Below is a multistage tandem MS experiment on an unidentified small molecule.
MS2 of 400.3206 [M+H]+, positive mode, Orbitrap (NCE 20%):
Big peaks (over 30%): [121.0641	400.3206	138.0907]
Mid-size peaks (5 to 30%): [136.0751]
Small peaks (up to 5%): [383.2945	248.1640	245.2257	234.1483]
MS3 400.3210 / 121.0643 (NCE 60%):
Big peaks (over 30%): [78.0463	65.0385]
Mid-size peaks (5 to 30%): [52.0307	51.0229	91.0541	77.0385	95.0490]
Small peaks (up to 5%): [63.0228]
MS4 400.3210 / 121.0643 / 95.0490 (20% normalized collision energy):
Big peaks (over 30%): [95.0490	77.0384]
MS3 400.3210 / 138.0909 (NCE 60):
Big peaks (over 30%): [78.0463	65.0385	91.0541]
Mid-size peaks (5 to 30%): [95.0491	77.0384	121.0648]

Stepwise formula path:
C26H42NO2+, minus C18H33NO gives C8H9O+, minus C2H2 gives C6H7O+
C26H42NO2+, minus C18H30O gives C8H12NO+
What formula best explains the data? C26H41NO2. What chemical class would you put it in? Benzenoids / Phenol ethers. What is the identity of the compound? (9Z,12Z)-N-(3-Methoxybenzyl)Octadeca-9,12-Dienamide. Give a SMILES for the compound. CCCCCC=CCC=CCCCCCCCC(=O)NCc1cccc(OC)c1.
